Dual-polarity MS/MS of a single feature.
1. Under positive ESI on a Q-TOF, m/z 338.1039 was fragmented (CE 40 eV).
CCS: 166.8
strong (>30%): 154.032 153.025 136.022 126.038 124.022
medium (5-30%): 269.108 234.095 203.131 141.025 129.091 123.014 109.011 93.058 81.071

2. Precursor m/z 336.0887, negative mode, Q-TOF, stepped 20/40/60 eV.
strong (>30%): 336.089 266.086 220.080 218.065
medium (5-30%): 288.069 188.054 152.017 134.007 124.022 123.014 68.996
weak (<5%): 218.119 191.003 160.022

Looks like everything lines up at 337.0966 from 338.1039 as [M+H]+, 337.0960 from 336.0887 as [M-H]- neutral.
{"formula": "C14H18F3NO3S", "fragments": "from the [M+H]+ precursor, 154.032 C7H8NOS+, 153.025 C7H7NOS+, 136.022 C7H6NS+, 126.038 C6H8NS+, 124.022 C6H6NS+", "smiles": "O=S(c1ccccc1NCC1(CO)CCOCC1)C(F)(F)F"}
